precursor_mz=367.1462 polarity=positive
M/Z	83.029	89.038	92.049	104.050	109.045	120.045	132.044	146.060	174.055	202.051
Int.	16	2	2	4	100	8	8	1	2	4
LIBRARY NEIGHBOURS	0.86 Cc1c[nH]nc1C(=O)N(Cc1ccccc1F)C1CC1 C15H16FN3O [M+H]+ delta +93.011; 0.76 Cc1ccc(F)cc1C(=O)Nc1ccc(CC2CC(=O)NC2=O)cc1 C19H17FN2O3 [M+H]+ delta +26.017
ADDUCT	[M+H]+
FORMULA	C21H19FN2O3
FRAGMENTS	132.044 C8H6NO+; 120.045 C7H6NO+; 109.045 C7H6F+
DIAGNOSTIC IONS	109.045 = fluorobenzyl
SMILES	C=CCN(Cc1ccccc1F)C(=O)c1ccc(N2C(=O)CCC2=O)cc1
NAME	4-(2,5-dioxopyrrolidin-1-yl)-N-[(2-fluorophenyl)methyl]-N-(prop-2-en-1-yl)benzamide
INSTRUMENT	Bruker timsTOF Pro 2
COLLISION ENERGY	60 eV
CCS	189.3
